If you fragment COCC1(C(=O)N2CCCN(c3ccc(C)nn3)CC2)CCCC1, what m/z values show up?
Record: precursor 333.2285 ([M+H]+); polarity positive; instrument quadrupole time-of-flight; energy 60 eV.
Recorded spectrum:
- Abundant (above 30% of base peak): 81.0700 [C6H9+] 79.0545 [C6H7+]
- Less abundant (5-30%): 150.1032 [C8H12N3+] 122.0713 [C6H8N3+] 77.0390 [C6H5+]
- Low abundance (below 5%): 136.0871 [C7H10N3+] 113.0961 [C7H13O+] 95.0608 [C5H7N2+]
